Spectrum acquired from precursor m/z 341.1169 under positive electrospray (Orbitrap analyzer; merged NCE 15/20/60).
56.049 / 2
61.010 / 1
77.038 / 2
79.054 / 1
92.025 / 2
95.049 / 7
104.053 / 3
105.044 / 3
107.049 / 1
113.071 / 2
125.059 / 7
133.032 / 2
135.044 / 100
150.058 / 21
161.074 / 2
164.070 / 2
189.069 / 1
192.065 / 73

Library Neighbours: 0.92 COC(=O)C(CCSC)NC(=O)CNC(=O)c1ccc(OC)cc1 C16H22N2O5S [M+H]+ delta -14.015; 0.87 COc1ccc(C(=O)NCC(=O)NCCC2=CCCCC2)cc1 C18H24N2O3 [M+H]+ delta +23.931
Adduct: [M+H]+
Neutral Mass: 340.1093
Candidate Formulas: C15H20N2O5S (+1.0 ppm), C13H25O6PS (-3.9 ppm), C9H21N6O4PS (+4.0 ppm); 44 CHNOPSFCl formulas within 5 ppm
Formula: C15H20N2O5S
Fragments: 192.065 C10H10NO3+, 150.058 C5H12NO2S+, 135.044 C8H7O2+, 95.049 C6H7O+
Diagnostic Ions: 135.044 = methylenedioxybenzyl or methoxybenzoyl
Rdbe: 7
Smiles: COc1ccc(C(=O)NCC(=O)NC(CCSC)C(=O)O)cc1
